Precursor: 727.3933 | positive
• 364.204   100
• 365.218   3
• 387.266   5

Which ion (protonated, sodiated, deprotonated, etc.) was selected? [2M+H]+. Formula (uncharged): C22H25N3O2. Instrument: Bruker timsTOF Pro 2. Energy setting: 20 eV. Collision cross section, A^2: 265.7.
